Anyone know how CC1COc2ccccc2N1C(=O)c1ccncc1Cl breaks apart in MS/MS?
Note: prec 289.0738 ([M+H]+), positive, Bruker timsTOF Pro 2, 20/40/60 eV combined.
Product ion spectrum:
idx,MZ,Abundance (%),Ion
1,78.035,14,C5H4N+
2,113.003,75,C8HO+
3,134.061,13,C8H8NO+
4,139.991,6,C6H3ClNO+
5,149.084,8,
6,155.061,10,
7,156.068,6,
8,168.069,6,
9,183.056,11,C11H7N2O+
10,184.064,10,C11H8N2O+
11,225.103,59,C14H13N2O+
12,289.075,100,C15H14ClN2O2+
